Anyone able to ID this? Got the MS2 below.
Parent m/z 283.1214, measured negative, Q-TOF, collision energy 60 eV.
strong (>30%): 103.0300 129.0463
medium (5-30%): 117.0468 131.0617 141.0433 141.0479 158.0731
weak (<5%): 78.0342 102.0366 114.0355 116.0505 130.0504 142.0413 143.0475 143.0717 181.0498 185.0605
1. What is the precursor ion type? [M-H]-
2. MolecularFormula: C15H16N4O2
3. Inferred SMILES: O=C(CNC(=O)c1ccc2cnccc2n1)NCC1CC1
4. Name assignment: N-(cyclopropylmethyl)-2-[(1,6-naphthyridin-2-yl)formamido]acetamide
